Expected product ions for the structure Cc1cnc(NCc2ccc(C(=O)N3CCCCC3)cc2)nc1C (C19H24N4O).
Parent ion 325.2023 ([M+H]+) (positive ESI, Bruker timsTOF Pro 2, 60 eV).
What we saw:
{Peak: 65.039 / 29 | Peak: 77.039 / 23 | Peak: 84.081 / 65 | Peak: 90.047 / 56 | Peak: 91.055 / 1000 | Peak: 105.070 / 36 | Peak: 106.066 / 27 | Peak: 118.042 / 41 | Peak: 118.066 / 39 | Peak: 119.072 / 22 | Peak: 129.070 / 25 | Peak: 136.087 / 47 | Peak: 159.105 / 24 | Peak: 173.120 / 23 | Peak: 174.128 / 142 | Peak: 184.112 / 38 | Peak: 201.115 / 24}
Collision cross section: 181.9
